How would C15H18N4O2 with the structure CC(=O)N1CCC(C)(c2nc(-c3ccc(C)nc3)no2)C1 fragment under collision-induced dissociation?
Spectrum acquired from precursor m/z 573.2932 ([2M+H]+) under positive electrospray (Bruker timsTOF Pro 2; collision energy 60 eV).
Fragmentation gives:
+++ [> 30 %]: 84.081 [C5H10N+],287.149 [C15H19N4O2+]. ++ [5–30 %]: 83.050 [C5H7O+],84.095,126.091 [C7H12NO+],134.072 [C7H8N3+].
